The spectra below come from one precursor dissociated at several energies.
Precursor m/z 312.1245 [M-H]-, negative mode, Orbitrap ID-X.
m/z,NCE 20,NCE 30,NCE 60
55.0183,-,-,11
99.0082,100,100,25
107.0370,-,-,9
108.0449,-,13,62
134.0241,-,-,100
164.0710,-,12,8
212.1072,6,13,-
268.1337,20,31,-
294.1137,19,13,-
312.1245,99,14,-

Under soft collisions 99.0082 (C4H3O3-) leads; under hard collisions 134.0241 (C7H4NO2-) leads.
fragments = 294.1137 C18H16NO3-, 268.1337 C17H18NO2-, 212.1072 C14H14NO-, 164.0710 C9H10NO2-, 134.0241 C7H4NO2-, 108.0449 C6H6NO-, 99.0082 C4H3O3-, 55.0183 C3H3O-
formula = C18H19NO4
smiles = COc1cccc(NC(=O)C2C(C(=O)O)C3C=CC2C32CC2)c1
name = 3-[(3-methoxyphenyl)carbamoyl]spiro[bicyclo[2.2.1]heptane-7,1'-cyclopropane]-5-ene-2-carboxylic acid
